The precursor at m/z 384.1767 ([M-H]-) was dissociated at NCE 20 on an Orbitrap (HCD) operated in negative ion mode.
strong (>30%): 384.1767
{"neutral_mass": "385.1838", "formula": "C16H22F3N7O", "precursor_ion": "C16H21F3N7O-"}
